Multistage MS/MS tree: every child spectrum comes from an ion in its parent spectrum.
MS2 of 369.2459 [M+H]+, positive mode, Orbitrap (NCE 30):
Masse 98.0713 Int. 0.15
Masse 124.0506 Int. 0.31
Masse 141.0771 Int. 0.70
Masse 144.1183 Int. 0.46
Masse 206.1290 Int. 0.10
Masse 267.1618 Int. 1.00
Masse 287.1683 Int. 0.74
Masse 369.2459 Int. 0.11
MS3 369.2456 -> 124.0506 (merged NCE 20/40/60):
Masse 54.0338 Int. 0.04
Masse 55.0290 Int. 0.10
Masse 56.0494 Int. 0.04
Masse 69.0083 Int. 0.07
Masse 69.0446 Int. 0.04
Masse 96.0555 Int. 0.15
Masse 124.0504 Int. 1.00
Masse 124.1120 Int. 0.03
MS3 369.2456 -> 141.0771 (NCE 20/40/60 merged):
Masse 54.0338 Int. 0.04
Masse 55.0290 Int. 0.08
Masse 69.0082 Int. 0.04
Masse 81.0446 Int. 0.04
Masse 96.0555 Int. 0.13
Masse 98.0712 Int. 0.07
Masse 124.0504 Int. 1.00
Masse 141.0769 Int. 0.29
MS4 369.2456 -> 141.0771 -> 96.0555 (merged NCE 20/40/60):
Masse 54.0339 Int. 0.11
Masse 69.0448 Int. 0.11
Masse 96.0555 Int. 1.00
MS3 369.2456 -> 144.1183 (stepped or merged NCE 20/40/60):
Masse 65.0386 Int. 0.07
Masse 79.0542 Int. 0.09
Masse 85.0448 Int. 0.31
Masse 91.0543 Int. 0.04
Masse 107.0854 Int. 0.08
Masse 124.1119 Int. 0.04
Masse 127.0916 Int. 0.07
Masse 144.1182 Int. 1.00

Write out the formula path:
C19H31F2N4O+ -(C14H25F2N)-> C5H6N3O+
C19H31F2N4O+ -(C14H22F2)-> C5H9N4O+ -(CH3NO)-> C4H6N3+
C19H31F2N4O+ -(C11H16FN3O)-> C8H15FN+
{"formula": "C19H30F2N4O", "smiles": "Cc1cn(C2CCCCC2)nc1NC(=O)NC(C)C1CCC(F)(F)CC1"}
